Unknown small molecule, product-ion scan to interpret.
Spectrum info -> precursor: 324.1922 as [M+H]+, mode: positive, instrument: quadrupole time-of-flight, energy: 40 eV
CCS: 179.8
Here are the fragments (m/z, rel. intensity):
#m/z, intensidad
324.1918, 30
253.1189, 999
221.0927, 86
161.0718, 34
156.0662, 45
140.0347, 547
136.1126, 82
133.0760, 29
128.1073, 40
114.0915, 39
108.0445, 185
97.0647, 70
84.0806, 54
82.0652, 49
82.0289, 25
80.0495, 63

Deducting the [M+H]+ adduct from the precursor gives 324.1922 - 1.0073 = 323.1849 Da.
Elemental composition C16H25N3O4 (+1.3 ppm, RDBE 6), picked from 24 formulas within 10 ppm.
Taking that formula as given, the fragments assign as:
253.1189 C12H17N2O4+, loss of pyrrolidine (C4H9N)
221.0927 C11H13N2O3+, loss of C5H13NO
140.0347 C6H6NO3+, loss of C10H20N2O
136.1126 C9H14N+, loss of C7H12N2O4
108.0445 C6H6NO+, loss of C10H20N2O3
All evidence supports C16H25N3O4 with the connectivity COCc1cc(C(=O)N2CC(OC)CC2CN2CCCC2)no1.
